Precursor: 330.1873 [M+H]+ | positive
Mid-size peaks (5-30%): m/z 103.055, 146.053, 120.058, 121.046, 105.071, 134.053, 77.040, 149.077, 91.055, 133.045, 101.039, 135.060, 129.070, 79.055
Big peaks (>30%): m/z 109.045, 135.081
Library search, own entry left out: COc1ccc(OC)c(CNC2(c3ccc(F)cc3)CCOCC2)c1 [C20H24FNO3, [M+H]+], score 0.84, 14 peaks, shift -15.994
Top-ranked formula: C20H24FNO2
Formula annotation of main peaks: 146.053 C10H7F+, 134.053 C9H7F+, 121.046 C8H6F+, 109.045 C7H6F+, 103.055 C8H7+
Identify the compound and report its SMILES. COc1cc(CNC2(c3cccc(F)c3)CCOCC2)ccc1C
Instrument: Bruker timsTOF Pro 2
Energy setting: 60 eV
CCS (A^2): 180.4
